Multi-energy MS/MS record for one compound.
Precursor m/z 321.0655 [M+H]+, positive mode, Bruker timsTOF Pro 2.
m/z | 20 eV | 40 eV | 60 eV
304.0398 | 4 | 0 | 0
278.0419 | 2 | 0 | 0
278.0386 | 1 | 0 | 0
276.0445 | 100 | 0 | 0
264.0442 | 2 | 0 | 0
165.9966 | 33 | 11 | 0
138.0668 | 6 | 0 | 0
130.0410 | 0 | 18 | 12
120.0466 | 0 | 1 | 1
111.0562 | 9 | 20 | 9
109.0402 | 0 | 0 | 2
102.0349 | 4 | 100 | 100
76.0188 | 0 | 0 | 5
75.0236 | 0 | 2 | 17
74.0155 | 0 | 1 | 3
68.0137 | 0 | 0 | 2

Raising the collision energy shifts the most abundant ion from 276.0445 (C12H10N3O3S+) to 102.0349 (C7H4N+).
{"fragments": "276.0445 C12H10N3O3S+; 165.9966 C7H4NO2S+; 111.0562 C5H7N2O+; 102.0349 C7H4N+; 75.0236 C6H3+", "formula": "C13H12N4O4S", "smiles": "O=S(=O)(c1cccc(C#N)c1)N(CC(N)=O)c1cc(C)on1"}
